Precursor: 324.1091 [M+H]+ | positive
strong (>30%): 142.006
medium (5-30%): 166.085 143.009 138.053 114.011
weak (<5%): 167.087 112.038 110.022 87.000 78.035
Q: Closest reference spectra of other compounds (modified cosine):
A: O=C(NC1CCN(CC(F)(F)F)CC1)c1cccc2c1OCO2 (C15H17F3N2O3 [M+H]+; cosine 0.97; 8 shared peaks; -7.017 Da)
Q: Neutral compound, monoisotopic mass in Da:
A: 323.1012
Q: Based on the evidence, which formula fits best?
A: C13H17ClF3N3O
Q: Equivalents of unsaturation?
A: 5
Q: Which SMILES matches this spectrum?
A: Cn1cc(Cl)cc1C(=O)NC1CCCN(CC(F)(F)F)C1
Q: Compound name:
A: 4-chloro-1-methyl-N-[1-(2,2,2-trifluoroethyl)piperidin-3-yl]-1H-pyrrole-2-carboxamide
Q: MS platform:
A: Bruker timsTOF Pro 2
Q: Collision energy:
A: 40 eV
Q: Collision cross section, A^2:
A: 169.2
